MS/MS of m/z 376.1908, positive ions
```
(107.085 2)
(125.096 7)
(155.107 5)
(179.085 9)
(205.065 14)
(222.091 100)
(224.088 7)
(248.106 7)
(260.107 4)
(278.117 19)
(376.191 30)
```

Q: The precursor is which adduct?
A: [M+H]+
Q: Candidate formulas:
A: C16H29N3O5S (+1.9 ppm), C14H31F2N3O2S2 (+2.5 ppm), C17H30FN3OS2 (+5.6 ppm), C14H28F3N3O3S (+8.5 ppm); 65 CHNOPSFCl formulas within 10 ppm
Q: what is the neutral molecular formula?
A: C16H29N3O5S
Q: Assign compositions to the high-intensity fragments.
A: 278.117 C10H20N3O4S+, 260.107 C10H18N3O3S+, 248.106 C9H18N3O3S+, 179.085 C6H15N2O2S+, 155.107 C9H15O2+, 125.096 C8H13O+
Q: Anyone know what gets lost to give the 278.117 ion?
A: C6H10O
Q: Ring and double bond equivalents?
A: 4
Q: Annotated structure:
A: CCNS(=O)(=O)C1CCN(C(=O)NC2CCOC3(CCOCC3)C2)C1
Q: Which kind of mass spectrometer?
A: Bruker timsTOF Pro 2
Q: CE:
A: 20 eV
Q: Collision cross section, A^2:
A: 185.9
